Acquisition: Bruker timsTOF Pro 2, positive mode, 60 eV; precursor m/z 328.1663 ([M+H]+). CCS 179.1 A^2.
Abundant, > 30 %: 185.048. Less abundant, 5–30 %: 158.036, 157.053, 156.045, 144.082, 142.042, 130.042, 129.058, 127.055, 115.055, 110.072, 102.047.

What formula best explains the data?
C18H21N3O3
Structure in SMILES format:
COc1ccccc1-c1c[nH]cc1C(=O)N1CCN(C(C)=O)CC1
